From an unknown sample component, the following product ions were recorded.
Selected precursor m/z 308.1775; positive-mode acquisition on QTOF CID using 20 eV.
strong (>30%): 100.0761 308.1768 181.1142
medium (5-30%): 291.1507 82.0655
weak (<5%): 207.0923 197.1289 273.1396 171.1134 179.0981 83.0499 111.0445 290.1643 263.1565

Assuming [M+H]+, what neutral mass results? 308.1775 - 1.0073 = 307.1702 Da.
Accurate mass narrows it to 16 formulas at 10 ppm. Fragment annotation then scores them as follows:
C17H26NO2P +0.4 ppm, 97%
C16H22FN3O2 +2.0 ppm, 98%
C9H19F2N9O +7.0 ppm, 97%
C11H25N5O3S +7.9 ppm, 100%
Fragment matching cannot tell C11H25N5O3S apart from C16H22FN3O2; the correct formula is C16H22FN3O2 (+2.0 ppm, RDBE 7).
MS2 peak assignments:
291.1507 C16H20FN2O2+, loss of ammonia (H3N)
181.1142 C10H14FN2+, loss of C6H9NO2
100.0761 C5H10NO+, loss of C11H13FN2O
82.0655 C5H8N+, loss of C11H15FN2O2
Thus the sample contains 3-amino-3-[4-(2-fluorophenyl)piperazine-1-carbonyl]cyclopentan-1-ol (C16H22FN3O2), drawn as NC1(C(=O)N2CCN(c3ccccc3F)CC2)CCC(O)C1.
